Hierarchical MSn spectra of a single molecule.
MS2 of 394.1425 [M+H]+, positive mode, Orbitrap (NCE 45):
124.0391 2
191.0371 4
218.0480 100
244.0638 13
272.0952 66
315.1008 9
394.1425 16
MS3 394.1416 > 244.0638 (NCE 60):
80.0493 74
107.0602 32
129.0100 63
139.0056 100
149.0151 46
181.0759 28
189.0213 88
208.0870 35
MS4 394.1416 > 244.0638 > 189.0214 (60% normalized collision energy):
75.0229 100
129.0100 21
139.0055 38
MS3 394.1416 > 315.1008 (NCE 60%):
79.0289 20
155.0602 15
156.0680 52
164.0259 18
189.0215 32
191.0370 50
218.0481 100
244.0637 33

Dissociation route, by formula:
C21H21ClN5O+ -(C8H10N2O)-> C13H11ClN3+ -(C3H5N)-> C10H6ClN2+
C21H21ClN5O+ -(C5H5N)-> C16H16ClN4O+
Give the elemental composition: C21H20ClN5O
What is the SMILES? O=C(NC1CCN(c2ccc(-c3ccccc3Cl)nn2)CC1)c1ccccn1
